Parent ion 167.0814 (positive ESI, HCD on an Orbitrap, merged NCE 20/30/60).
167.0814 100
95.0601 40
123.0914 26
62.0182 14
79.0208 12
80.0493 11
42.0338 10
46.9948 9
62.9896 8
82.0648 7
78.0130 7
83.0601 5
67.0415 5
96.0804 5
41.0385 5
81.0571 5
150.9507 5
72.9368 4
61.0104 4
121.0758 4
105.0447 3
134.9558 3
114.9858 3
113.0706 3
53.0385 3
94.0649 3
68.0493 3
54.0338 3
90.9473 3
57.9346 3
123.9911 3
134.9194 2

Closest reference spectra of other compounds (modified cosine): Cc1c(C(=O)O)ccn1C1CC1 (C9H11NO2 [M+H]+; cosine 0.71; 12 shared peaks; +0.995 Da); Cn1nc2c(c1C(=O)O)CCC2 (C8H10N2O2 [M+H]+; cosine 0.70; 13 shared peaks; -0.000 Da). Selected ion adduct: [M+H]+. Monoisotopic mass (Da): 166.0742. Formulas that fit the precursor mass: C8H10N2O2 (-0.6 ppm). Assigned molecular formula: C8H10N2O2. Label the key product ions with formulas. 123.0914 C7H11N2+; 121.0758 C7H9N2+; 95.0601 C5H7N2+; 83.0601 C4H7N2+; 41.0385 C3H5+. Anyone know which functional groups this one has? carboxylic acid, pyrazole. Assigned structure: C(=O)(O)c1c(C2CC2)cnn1C.
